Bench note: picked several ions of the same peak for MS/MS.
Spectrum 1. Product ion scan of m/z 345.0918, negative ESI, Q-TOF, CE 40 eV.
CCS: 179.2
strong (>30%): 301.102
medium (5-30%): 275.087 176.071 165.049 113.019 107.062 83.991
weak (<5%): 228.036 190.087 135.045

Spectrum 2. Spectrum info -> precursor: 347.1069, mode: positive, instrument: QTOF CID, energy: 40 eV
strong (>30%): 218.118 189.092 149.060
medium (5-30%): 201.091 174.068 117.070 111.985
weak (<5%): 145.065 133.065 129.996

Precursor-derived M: 346.0991 from 345.0918 as [M-H]-, 346.0996 from 347.1069 as [M+H]+.
Q: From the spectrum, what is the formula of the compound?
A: C17H18N2O4S
Q: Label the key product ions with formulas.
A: from the [M+H]+ precursor, 218.118 C13H16NO2+, 201.091 C13H13O2+, 189.092 C12H13O2+, 149.060 C9H9O2+, 111.985 C4H2NOS+
Q: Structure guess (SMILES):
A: O=C(O)c1csc(CN2CCCC2c2cccc3c2OCCO3)n1
